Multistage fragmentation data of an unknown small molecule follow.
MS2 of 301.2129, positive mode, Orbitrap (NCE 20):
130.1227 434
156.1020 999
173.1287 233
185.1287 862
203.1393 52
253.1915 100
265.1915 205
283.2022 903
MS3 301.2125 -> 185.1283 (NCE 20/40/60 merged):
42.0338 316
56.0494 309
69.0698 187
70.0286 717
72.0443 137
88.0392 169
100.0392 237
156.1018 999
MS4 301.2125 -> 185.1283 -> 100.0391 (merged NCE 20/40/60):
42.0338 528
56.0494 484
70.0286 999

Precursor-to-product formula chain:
C15H29N2O4+ -(C6H12O2)-> C9H17N2O2+ -(C5H11N)-> C4H6NO2+
Q: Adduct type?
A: [M+H]+
Q: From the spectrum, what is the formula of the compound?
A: C15H28N2O4
Q: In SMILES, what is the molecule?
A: CC(C)C1CN(C(=O)NCCC2(O)CCOCC2)CCO1
